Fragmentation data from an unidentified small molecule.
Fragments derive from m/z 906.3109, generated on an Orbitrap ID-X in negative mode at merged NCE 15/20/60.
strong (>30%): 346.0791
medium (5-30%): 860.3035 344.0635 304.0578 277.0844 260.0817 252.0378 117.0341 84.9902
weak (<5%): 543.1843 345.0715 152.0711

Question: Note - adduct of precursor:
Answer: [M+HCOO]-
Question: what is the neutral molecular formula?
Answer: C43H46F3N7O7S
Question: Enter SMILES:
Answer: Cc1ncsc1-c1ccc(CNC(=O)C2CC(O)CN2C(=O)C(NC(=O)COCCOc2ccc(-c3cc(Nc4ccc(OC(F)(F)F)cc4)ncn3)cc2)C(C)(C)C)cc1
